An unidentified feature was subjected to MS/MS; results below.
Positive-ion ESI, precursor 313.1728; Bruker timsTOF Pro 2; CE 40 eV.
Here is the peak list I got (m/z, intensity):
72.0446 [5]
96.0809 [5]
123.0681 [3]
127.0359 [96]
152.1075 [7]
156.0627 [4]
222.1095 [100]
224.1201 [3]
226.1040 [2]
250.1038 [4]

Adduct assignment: [M+H]+. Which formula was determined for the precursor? C16H23F2N2O2+. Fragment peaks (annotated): 222.1095 C13H14F2N+; 152.1075 C9H14NO+; 127.0359 C7H5F2+. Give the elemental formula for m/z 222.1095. C13H14F2N+. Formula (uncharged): C16H22F2N2O2. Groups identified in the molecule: amide, alcohol, tertiary amine, benzene ring, piperidine, aryl fluoride. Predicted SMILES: CN(C)C(=O)CC1(O)CCCN(Cc2cc(F)ccc2F)C1.
